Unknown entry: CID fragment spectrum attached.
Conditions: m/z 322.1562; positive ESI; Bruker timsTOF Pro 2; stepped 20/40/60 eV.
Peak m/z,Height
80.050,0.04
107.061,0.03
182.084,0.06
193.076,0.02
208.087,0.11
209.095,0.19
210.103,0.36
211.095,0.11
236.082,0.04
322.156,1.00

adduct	[M+H]+
formula	C19H19N3O2
smiles	O=C(Nc1ccc2[nH]c(-c3ccccc3)nc2c1)C1CCOCC1
name	N-(2-phenyl-1H-1,3-benzodiazol-5-yl)oxane-4-carboxamide
